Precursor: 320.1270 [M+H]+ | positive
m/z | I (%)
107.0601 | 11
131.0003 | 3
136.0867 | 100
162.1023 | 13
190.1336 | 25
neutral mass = 319.1200
formula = C15H18ClN5O
fragments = 190.1336 C11H16N3+; 162.1023 C9H12N3+; 136.0867 C7H10N3+; 107.0601 C6H7N2+
groups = piperidine; pyrimidine; aryl chloride
smiles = Cc1cc(N2CCC(Oc3ncc(Cl)cn3)CC2)nc(C)n1
instrument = Orbitrap ID-X
collision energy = 60% (normalized)
